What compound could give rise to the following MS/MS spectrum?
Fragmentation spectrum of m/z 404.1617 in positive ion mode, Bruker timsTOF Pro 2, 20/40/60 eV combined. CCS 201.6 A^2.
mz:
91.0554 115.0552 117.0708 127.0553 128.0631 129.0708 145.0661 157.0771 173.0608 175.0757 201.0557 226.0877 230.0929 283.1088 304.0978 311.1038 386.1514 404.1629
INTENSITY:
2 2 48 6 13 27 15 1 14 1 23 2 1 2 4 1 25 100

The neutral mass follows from [M+H]+ as 404.1617 - 1.0073 = 403.1544 Da.
Formula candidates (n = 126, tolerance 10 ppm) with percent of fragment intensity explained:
C15H23ClFN7O3 +2.3 ppm, 97%
C14H23FN7O4P +2.7 ppm, 97%
C23H21N3O4 +3.0 ppm, 99%
Coverage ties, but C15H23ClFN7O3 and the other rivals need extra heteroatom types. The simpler C23H21N3O4 is right (+3.0 ppm; RDBE 15).
Explained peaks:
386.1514 C23H20N3O3+, loss of water (H2O)
201.0557 C12H9O3+, loss of C11H13N3O
173.0608 C11H9O2+, loss of C12H13N3O2
145.0661 C10H9O+, loss of C13H13N3O3
129.0708 C10H9+, loss of C13H13N3O4
128.0631 C10H8+, loss of C13H14N3O4
117.0708 C9H9+, loss of C14H13N3O4
Possible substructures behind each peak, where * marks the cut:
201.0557 *C(=O)c1cc(=O)c2ccc(C)c(C)c2o1
173.0608 *c1cc(=O)c2ccc(C)c(C)c2o1
Candidate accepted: Cc1ccc2c(=O)cc(C(=O)Nc3c(C)n(C)n(-c4ccccc4)c3=O)oc2c1C, C23H21N3O4.
